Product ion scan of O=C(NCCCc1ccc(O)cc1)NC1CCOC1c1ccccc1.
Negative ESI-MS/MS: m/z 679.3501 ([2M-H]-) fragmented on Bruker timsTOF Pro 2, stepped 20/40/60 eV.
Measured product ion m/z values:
150.093 4 C9H12NO-
176.071 14 C10H10NO2-
193.099 23 C10H13N2O2-
339.173 100 C20H23N2O3-
Collision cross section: 259.8
